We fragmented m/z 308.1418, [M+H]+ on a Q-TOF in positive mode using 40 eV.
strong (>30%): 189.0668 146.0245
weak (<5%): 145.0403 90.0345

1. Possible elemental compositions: C10H21F4N3OS (+1.2 ppm), C7H20ClF2N7O2 (+3.3 ppm), C15H18FN3O3 (+4.2 ppm), C18H17N3O2 (+8.0 ppm), C15H21ClF3N (+10.0 ppm); 34 CHNOPSFCl formulas within 10 ppm
2. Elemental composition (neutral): C15H18FN3O3
3. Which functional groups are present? alcohol, benzene ring, pyrrolidine, pyrimidine
4. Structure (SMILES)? O=c1c2ccccc2nc(N2CCC(F)(CO)C2)n1CCO
5. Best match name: 2-[3-fluoro-3-(hydroxymethyl)pyrrolidin-1-yl]-3-(2-hydroxyethyl)-3,4-dihydroquinazolin-4-one
